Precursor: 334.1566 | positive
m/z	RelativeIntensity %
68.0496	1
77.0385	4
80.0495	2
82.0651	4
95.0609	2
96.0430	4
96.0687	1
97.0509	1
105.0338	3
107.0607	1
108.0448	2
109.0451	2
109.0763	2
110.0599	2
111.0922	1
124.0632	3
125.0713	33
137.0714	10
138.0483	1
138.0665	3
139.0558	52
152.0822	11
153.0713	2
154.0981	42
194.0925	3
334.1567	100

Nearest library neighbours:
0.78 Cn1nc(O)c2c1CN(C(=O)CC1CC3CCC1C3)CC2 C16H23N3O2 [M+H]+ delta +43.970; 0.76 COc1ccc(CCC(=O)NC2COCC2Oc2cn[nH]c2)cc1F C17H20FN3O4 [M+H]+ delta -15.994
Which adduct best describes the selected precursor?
[M+H]+
Deduce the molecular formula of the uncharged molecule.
C17H20FN3O3
Exercise: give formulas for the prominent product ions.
152.0822 C7H10N3O+, 139.0558 C8H8FO+, 137.0714 C7H9N2O+, 125.0713 C6H9N2O+, 105.0338 C7H5O+, 96.0430 C5H6NO+, 82.0651 C5H8N+, 77.0385 C6H5+
Report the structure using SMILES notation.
COc1ccc(CCC(=O)N2CCc3c(O)nn(C)c3C2)cc1F
Instrument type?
Bruker timsTOF Pro 2
Collision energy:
20/40/60 eV combined
CCS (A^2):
165.9
